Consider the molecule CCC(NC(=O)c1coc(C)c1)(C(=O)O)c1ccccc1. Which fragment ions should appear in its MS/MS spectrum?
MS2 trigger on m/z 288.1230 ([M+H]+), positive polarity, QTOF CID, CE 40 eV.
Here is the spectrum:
strong (>30%): 109.029 [C6H5O2+]
medium (5-30%): 134.097 [C9H12N+] 107.050 [C7H7O+] 91.055 [C7H7+] 79.055 [C6H7+] 117.071 [C9H9+] 83.050 [C5H7O+] 81.035 [C5H5O+] 126.056 [C6H8NO2+]
weak (<5%): 115.055 [C9H7+] 135.081 [C9H11O+] 77.040 [C6H5+]
CCS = 163.8
